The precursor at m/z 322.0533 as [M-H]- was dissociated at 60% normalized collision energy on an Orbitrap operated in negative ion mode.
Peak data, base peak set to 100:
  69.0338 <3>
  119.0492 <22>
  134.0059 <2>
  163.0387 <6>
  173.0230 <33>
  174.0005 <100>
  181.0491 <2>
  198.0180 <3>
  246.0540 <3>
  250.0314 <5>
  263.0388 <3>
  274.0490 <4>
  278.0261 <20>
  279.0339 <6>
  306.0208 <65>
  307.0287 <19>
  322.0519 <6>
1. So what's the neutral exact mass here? 323.0616
2. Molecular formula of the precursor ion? C18H12NO3S-
3. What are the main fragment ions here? 307.0287 C17H9NO3S-; 306.0208 C17H8NO3S-; 279.0339 C16H9NO2S-; 278.0261 C16H8NO2S-; 173.0230 C10H5O3-; 163.0387 C9H7O3-; 119.0492 C8H7O-
4. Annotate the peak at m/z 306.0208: C17H8NO3S-
5. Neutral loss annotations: CH3 (a methyl radical) to 307.0287
6. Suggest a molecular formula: C18H13NO3S
7. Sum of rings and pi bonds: 13
8. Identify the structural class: Benzopyrans / 1-benzopyrans
9. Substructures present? phenol; benzene ring; thiazole
10. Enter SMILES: CCc1cc2c(=O)c(-c3nc4ccccc4s3)coc2cc1O
